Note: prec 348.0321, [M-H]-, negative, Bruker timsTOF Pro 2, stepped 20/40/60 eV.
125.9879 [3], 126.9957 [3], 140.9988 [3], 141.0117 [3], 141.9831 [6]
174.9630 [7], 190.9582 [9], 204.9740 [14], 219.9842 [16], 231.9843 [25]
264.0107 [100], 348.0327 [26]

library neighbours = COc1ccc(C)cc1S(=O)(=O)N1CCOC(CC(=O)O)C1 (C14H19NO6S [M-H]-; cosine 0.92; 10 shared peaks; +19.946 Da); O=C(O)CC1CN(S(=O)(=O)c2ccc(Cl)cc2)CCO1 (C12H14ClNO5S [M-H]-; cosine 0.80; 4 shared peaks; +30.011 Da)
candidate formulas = C12H8FN7O3S (+0.1 ppm), C13H16ClNO6S (+2.0 ppm), C12H11ClF3N5S (+5.2 ppm), C11H11Cl2F2N7 (-7.8 ppm); 117 CHNOPSFCl formulas within 10 ppm
formula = C13H16ClNO6S
smiles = COc1cc(Cl)ccc1S(=O)(=O)N1CCOC(CC(=O)O)C1
